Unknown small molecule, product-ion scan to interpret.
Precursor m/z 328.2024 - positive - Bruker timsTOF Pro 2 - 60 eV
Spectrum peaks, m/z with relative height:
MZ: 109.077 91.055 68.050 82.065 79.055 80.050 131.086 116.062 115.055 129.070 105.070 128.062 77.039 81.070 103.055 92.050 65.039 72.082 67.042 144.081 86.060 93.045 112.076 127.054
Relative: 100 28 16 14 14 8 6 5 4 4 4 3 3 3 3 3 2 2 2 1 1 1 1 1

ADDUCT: [M+H]+
NEUTRAL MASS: 327.1947
FORMULA: C19H25N3O2
SMILES: Cc1cc(C)n(CC(=O)N2CCOC(CCc3ccccc3)C2)n1
